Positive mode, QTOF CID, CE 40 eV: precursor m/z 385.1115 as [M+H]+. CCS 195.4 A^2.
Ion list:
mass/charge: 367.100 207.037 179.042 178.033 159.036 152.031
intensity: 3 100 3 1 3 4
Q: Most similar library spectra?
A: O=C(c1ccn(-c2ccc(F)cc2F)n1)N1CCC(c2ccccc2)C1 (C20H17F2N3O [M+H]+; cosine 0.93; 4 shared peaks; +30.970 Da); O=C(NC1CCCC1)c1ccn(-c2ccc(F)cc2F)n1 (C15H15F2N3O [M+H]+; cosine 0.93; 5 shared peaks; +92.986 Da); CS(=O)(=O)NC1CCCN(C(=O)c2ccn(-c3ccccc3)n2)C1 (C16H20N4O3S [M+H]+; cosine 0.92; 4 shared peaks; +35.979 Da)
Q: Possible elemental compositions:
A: C19H14F2N4O3 (+2.2 ppm), C13H22ClF5N2OS (-5.0 ppm), C27H13FN2 (-5.3 ppm), C19H20N4OS2 (-9.4 ppm), C13H19F3N4O4S (-9.6 ppm); 165 CHNOPSFCl formulas within 10 ppm
Q: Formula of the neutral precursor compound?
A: C19H14F2N4O3
Q: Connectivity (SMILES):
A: CC1Oc2ccc(NC(=O)c3ccn(-c4ccc(F)cc4F)n3)cc2NC1=O
